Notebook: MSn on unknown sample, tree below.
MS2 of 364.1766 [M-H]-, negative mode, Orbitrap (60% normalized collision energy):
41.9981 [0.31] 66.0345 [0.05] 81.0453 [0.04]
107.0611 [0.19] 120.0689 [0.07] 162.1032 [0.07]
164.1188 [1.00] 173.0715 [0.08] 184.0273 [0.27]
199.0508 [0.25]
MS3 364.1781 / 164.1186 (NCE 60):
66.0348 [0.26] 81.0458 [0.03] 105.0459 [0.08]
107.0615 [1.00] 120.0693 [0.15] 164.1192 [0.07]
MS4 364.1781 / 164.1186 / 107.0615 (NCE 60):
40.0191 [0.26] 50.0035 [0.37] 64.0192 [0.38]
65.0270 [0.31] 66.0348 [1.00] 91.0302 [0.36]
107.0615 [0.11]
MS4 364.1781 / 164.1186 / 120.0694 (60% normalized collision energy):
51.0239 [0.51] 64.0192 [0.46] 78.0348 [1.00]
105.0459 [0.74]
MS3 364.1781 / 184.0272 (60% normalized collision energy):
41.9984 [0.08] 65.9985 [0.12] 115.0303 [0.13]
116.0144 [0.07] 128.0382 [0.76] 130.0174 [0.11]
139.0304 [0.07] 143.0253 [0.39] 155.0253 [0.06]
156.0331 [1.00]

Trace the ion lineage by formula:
C20H22N5O2-, minus C11H8N2O2 gives C9H14N3-, minus C3H7N gives C6H7N2-
C20H22N5O2-, minus C11H8N2O2 gives C9H14N3-, minus C2H6N gives C7H8N2-
formula: C20H23N5O2
smiles: Cc1[nH]ncc1C1CCN(C(=O)Nc2ccc3ccc(=O)n(C)c3c2)CC1
